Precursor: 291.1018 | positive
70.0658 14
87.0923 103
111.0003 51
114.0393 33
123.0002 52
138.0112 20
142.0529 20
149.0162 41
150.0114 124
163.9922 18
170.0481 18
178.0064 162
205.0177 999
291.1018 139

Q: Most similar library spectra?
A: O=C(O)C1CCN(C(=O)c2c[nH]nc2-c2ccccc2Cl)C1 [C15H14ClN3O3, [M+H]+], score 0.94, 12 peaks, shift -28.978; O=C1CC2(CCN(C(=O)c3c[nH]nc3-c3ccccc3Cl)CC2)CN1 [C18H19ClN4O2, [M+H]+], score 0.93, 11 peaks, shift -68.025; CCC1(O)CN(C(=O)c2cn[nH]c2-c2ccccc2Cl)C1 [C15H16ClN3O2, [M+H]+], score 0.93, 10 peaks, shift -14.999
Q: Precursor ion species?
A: [M+H]+
Q: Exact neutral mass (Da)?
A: 290.0934
Q: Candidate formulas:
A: C13H20Cl2N2O (-2.6 ppm), C14H15ClN4O (+3.7 ppm), C10H21F2O3PS (+9.7 ppm); 44 CHNOPSFCl formulas within 10 ppm
Q: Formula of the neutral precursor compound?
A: C14H15ClN4O
Q: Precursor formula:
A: C14H16ClN4O+
Q: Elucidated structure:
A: NC1CCN(C(=O)c2c[nH]nc2-c2ccccc2Cl)C1
Q: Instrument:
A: Bruker timsTOF Pro 2
Q: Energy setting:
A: 20/40/60 eV combined
Q: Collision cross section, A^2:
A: 162.5
